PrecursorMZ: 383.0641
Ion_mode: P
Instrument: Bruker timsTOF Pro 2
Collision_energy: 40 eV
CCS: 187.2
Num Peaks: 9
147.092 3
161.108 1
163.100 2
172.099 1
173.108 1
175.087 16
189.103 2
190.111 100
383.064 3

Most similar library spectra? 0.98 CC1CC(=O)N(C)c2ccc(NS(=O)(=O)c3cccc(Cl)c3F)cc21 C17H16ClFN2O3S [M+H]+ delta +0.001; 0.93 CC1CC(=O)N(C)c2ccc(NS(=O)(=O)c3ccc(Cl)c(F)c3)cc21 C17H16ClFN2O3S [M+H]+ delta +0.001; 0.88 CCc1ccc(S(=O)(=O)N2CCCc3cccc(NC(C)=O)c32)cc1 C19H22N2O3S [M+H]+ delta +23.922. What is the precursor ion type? [M+H]+. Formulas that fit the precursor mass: C9H12ClF5N6O3 (-3.0 ppm), C17H16ClFN2O3S (+3.7 ppm), C13H14F4N4OS2 (+6.0 ppm), C11H21ClF2N2O4S2 (-8.1 ppm), C12H19ClN4O4S2 (+8.4 ppm); 207 CHNOPSFCl formulas within 10 ppm. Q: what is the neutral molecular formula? C17H16ClFN2O3S. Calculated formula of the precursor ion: C17H17ClFN2O3S+. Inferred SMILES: CC1CC(=O)N(C)c2ccc(NS(=O)(=O)c3cc(F)ccc3Cl)cc21. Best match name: 2-chloro-N-(1,4-dimethyl-2-oxo-1,2,3,4-tetrahydroquinolin-6-yl)-5-fluorobenzene-1-sulfonamide.
